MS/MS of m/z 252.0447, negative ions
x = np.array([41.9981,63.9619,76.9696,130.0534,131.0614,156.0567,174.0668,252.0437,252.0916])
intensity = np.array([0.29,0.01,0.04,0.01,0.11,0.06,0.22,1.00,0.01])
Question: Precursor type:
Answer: [M-H]-
Question: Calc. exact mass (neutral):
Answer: 253.0521
Question: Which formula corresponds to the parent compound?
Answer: C10H11N3O3S
Question: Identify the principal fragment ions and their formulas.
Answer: 174.0668 C9H8N3O-; 131.0614 C8H7N2-; 41.9981 CNO-
Question: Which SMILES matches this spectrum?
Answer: Cc1[nH]nc2ccc(C(=O)NS(C)(=O)=O)cc12
Question: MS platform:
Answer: Orbitrap ID-X, MSn scans merged into one pseudo-MS2
Question: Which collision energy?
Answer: merged NCE 20/40/45/60
